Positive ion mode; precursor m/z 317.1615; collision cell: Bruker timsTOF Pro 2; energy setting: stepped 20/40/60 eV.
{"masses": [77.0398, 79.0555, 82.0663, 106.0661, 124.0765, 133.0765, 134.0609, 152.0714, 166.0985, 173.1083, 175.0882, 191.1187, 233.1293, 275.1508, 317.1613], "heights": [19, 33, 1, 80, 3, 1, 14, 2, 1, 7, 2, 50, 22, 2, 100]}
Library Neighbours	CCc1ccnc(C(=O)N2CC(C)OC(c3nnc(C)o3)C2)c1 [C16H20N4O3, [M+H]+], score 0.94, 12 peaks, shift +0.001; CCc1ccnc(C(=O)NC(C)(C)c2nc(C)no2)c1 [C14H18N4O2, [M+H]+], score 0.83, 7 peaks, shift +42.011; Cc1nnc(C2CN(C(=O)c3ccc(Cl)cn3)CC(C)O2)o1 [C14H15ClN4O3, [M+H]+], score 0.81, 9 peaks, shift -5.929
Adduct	[M+H]+
Neutral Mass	316.1535
Candidate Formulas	C16H20N4O3 (+2.2 ppm), C11H20F4N4O2 (+6.3 ppm), C12H26ClFN2O4 (-7.2 ppm), C11H18F2N8O (-9.3 ppm), C14H19F3N4O (+9.9 ppm); 36 CHNOPSFCl formulas within 10 ppm
Formula	C16H20N4O3
Fragments	233.1293 C13H17N2O2+, 191.1187 C11H15N2O+, 134.0609 C8H8NO+, 106.0661 C7H8N+, 77.0398 C6H5+
Smiles	CCc1cccc(C(=O)N2CC(C)OC(c3nnc(C)o3)C2)n1
